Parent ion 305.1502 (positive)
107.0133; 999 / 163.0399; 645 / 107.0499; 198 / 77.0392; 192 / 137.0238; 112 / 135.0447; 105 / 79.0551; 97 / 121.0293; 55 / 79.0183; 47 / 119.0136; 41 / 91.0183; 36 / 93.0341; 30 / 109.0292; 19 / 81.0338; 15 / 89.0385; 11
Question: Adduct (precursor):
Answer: [M+H]+
Question: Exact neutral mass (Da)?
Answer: 304.1423
Question: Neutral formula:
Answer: C16H20N2O4
Question: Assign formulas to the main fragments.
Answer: 163.0399 C9H7O3+; 137.0238 C7H5O3+; 107.0499 C7H7O+; 107.0133 C6H3O2+; 77.0392 C6H5+
Question: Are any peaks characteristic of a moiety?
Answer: 77.0392 = phenyl
Question: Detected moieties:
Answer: amide; lactam; benzene ring
Question: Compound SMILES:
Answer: CN1CCC(CNC(=O)c2cccc3c2OCCO3)CC1=O
Question: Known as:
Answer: N-[(1-methyl-2-oxopiperidin-4-yl)methyl]-2,3-dihydro-1,4-benzodioxine-5-carboxamide
Question: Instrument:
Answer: Bruker timsTOF Pro 2
Question: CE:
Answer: 60 eV
